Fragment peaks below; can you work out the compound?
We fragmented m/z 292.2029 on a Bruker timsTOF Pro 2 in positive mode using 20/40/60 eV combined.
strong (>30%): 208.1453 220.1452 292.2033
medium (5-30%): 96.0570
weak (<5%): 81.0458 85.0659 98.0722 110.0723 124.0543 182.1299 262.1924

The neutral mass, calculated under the [M+H]+ assumption, is 292.2029 - 1.0073 = 291.1956 Da.
There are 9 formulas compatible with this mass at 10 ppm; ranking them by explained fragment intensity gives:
C13H26FN3O3 -0.7 ppm, 97%
C9H25N9S +0.9 ppm, 97%
C14H30NO3P -2.4 ppm, 97%
C16H25N3O2 +3.3 ppm, 97%
C9H22FN9O +8.5 ppm, 97%
Both C16H25N3O2 and C9H25N9S annotate the same product ions, yet the formula is C16H25N3O2 (+3.3 ppm, RDBE 6).
Can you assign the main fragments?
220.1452 C12H18N3O+, loss of C4H8O
208.1453 C11H18N3O+, loss of C5H8O
110.0723 C5H8N3+, loss of C11H18O2
98.0722 C4H8N3+, loss of C12H18O2
96.0570 C4H6N3+, loss of C12H20O2
These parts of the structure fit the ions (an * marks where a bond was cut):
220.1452 *C(*)n1cc(NC(=O)CCCC2CC2)c(C)n1
208.1453 *n1cc(NC(=O)CCCC2CC2)c(C)n1
98.0722 *Nc1cn(*)nc1C
96.0570 *Nc1cn(*)nc1C
Identification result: 4-cyclopropyl-N-[3-methyl-1-(oxan-4-yl)-1H-pyrazol-4-yl]butanamide (C16H25N3O2) with SMILES Cc1nn(C2CCOCC2)cc1NC(=O)CCCC1CC1.
